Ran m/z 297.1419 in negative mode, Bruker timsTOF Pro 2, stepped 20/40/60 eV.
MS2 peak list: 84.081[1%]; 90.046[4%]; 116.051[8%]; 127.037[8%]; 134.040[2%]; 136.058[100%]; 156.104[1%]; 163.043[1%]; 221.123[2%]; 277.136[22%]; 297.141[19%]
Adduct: [M-H]-
Fragments: 277.136 C15H18FN2O2-; 127.037 C7H5F2-; 116.051 C8H6N-
Neutral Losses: FH (hydrogen fluoride) to 277.136
Formula: C15H20F2N2O2
Rdbe: 6
Groups: urea; benzene ring
Smiles: C(=O)(NCc1ccc(C(F)F)cc1)NC1CCOC1(C)C
